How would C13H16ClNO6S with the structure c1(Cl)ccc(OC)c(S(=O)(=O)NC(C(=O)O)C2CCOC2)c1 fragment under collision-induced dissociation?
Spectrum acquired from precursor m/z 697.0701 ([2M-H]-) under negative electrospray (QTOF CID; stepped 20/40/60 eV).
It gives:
(348.0322, 100)[C13H15ClNO6S-]  (219.9843, 7)[C7H7ClNO3S-]  (141.0114, 13)[C7H6ClO-]  (111.0007, 4)[C6H4Cl-]
CCS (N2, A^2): 240.7
